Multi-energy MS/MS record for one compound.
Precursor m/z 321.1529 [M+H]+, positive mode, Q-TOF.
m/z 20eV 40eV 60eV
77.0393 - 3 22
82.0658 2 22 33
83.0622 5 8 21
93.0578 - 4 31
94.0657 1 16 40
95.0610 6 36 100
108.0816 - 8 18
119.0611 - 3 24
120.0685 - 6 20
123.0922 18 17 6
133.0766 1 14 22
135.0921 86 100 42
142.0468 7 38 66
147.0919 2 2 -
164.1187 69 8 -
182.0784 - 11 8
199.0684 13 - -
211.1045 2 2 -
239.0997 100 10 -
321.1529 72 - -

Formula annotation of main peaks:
239.0997 C12H13F2N2O+; 199.0684 C9H9F2N2O+; 164.1187 C9H14N3+; 142.0468 C7H6F2N+; 135.0921 C8H11N2+; 133.0766 C8H9N2+; 123.0922 C7H11N2+; 120.0685 C7H8N2+
Which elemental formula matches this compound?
C16H18F2N4O
Name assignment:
N-(2,4-difluorophenyl)-2-[2-(1-methyl-1H-pyrazol-5-yl)pyrrolidin-1-yl]acetamide
Inferred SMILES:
Cn1nccc1C1CCCN1CC(=O)Nc1ccc(F)cc1F
